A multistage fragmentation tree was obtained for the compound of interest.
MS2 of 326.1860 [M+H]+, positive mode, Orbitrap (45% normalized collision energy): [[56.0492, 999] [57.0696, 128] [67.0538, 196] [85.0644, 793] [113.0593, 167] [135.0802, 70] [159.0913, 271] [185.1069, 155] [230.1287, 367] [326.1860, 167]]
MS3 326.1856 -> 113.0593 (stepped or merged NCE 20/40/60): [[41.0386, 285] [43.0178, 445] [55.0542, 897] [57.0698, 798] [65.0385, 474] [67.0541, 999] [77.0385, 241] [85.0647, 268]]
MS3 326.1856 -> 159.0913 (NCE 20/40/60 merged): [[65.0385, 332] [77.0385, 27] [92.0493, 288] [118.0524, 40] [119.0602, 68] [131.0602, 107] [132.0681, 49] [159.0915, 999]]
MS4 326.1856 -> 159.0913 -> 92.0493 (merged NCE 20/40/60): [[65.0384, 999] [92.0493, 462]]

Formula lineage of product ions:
C19H24N3O2+ -(C13H15N3)-> C6H9O2+
C19H24N3O2+ -(C9H13NO2)-> C10H11N2+ -(C4H5N)-> C6H6N+
FORMULA: C19H23N3O2
SMILES: O=C(C1CCOCC1)N1CC(n2c(C3CC3)nc3ccccc32)C1
